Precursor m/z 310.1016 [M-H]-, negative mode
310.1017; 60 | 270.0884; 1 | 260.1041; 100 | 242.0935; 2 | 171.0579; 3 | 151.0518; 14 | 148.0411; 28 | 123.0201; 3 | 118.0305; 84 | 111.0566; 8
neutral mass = 311.1081
formula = C14H15F2N3O3
name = N-[2-(difluoromethoxy)phenyl]-2-[(1-ethyl-1H-pyrazol-4-yl)oxy]acetamide
smiles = CCn1cc(OCC(=O)Nc2ccccc2OC(F)F)cn1
instrument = Bruker timsTOF Pro 2
collision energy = 20 eV
ccs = 167.0
